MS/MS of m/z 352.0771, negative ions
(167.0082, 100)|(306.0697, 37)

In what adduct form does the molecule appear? [M+HCOO]-. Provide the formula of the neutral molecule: C14H14FN3O2S. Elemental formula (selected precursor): C15H15FN3O4S-. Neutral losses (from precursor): CH2O2 (formic acid from the adduct) to 306.0697. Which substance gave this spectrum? 2-(7-fluoro-1,3-benzothiazol-2-yl)-8-hydroxy-2,6-diazaspiro[3.5]nonan-5-one. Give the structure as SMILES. O=C1NCC(O)CC12CN(c1nc3cccc(F)c3s1)C2. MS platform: Bruker timsTOF Pro 2. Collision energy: stepped 20/40/60 eV. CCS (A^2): 184.1.
